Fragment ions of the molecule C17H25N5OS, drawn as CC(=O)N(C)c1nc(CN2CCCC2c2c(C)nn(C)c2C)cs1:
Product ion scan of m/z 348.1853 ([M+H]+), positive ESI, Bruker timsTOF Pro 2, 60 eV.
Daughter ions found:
strong (>30%): 83.061 100.022 [C4H6NS+] 127.033 [C5H7N2S+] 128.017
medium (5-30%): 70.995 86.007 [C3H4NS+] 123.092 [C7H11N2+] 133.074 [C8H9N2+] 147.093 [C9H11N2+] 148.099 [C9H12N2+] 163.125 [C10H15N2+]
weak (<5%): 73.011 82.068 107.072 [C7H9N+] 109.076 [C6H9N2+] 111.092 [C6H11N2+] 122.099
CCS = 179.0
